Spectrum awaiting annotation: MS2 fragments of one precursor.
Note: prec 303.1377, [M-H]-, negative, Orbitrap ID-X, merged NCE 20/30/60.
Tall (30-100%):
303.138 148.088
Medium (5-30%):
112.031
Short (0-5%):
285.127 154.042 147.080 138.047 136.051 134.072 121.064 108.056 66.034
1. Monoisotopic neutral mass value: 304.1448
2. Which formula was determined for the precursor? C14H16FN6O-
3. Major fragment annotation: 148.088 C8H10N3-, 134.072 C7H8N3-, 112.031 C4H3FN3-, 108.056 C5H6N3-, 66.034 C4H4N-
4. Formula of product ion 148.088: C8H10N3-
5. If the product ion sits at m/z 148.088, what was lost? C6H6FN3O
6. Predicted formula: C14H17FN6O
7. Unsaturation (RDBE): 9
8. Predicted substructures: pyrimidine, aryl fluoride
9. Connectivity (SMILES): Fc1cnc(NCC2CCC(c3nc(C4CC4)n[nH]3)O2)nc1
